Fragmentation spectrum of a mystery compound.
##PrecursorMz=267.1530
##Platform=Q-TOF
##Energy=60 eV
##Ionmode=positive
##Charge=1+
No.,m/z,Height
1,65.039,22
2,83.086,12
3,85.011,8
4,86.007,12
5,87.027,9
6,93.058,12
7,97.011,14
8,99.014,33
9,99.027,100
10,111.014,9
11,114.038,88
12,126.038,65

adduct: [M+H]+
neutral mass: 266.1453
precursor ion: C14H23N2OS+
fragments: 126.038 C6H8NS+, 114.038 C5H8NS+, 99.014 C4H5NS+, 97.011 C5H5S+, 65.039 C5H5+
formula: C14H22N2OS
smiles: c1(CN(C)C(=O)CC2CCCC2)ncc(CC)s1
